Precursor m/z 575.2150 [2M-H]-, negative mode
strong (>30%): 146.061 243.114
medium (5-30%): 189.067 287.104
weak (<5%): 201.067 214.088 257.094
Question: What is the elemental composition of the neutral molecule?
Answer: C15H16N2O4
Question: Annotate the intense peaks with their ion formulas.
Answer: 287.104 C15H15N2O4-; 243.114 C14H15N2O2-; 201.067 C11H9N2O2-; 189.067 C10H9N2O2-; 146.061 C9H8NO-
Question: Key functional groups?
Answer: carboxylic acid; amide; lactam; benzene ring; pyrrolidine
Question: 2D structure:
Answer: C(=O)(O)C1CCN(C(=O)c2ccc3c(c2)CCC(=O)N3)C1
Question: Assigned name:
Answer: 1-(2-oxo-1,2,3,4-tetrahydroquinoline-6-carbonyl)pyrrolidine-3-carboxylic acid
Question: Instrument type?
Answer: Bruker timsTOF Pro 2
Question: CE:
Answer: 60 eV
Question: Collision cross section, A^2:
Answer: 225.0
